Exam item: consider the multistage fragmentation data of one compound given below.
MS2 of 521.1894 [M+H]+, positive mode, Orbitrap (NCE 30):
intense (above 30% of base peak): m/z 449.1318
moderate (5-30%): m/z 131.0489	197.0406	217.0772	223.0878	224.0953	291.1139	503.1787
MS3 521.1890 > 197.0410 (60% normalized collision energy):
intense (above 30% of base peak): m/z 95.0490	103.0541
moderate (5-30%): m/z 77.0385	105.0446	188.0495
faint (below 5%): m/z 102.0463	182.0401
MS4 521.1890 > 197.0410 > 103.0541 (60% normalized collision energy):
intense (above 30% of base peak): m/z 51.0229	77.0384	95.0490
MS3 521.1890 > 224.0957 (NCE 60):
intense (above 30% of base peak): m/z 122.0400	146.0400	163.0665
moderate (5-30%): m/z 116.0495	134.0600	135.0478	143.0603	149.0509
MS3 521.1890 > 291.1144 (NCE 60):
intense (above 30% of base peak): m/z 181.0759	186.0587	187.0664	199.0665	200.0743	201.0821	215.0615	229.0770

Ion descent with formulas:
C26H28F3N2O6+ -(C16H21FN2O4)-> C10H7F2O2+ -(C2F2O2)-> C8H7+
C26H28F3N2O6+ -(C15H15F2O4)-> C11H13FN2O2+
C26H28F3N2O6+ -(C11H12F2O3)-> C15H16FN2O3+
formula	C26H27F3N2O6
smiles	CC(C)(CO)c1cc2cc(NC(=O)C3(c4ccc5c(c4)OC(F)(F)O5)CC3)c(F)cc2n1CC(O)CO
name	Tezacaftor
